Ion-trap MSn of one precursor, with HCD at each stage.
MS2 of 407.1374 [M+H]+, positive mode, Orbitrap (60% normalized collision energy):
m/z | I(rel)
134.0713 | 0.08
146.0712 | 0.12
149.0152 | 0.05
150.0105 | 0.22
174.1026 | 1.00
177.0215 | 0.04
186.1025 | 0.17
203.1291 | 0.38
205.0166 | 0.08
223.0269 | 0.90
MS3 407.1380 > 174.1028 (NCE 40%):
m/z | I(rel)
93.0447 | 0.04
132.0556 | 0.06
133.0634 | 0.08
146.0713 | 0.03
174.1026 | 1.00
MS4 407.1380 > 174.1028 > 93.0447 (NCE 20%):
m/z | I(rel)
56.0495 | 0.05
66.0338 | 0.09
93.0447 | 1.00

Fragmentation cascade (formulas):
C21H20ClN6O+ -(C11H8ClN3O)-> C10H12N3+
Formula: C21H19ClN6O
Smiles: O=C(c1cc(-c2ccc(Cl)cc2)n[nH]1)N1CCCC(c2nnc3ccccn23)C1
